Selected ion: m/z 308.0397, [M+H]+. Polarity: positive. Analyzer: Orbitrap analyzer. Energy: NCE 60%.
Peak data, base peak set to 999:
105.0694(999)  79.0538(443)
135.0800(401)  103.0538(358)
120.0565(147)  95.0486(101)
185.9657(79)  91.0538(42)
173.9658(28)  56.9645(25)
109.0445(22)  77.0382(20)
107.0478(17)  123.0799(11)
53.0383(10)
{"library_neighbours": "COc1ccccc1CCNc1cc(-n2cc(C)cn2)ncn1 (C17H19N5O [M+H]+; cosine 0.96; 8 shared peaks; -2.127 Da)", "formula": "C13H14BrN3O", "diagnostic_ions": "91.0538 = benzyl/tropylium, 77.0382 = phenyl", "smiles": "COc1cccc(CCNc2ncc(Br)cn2)c1"}
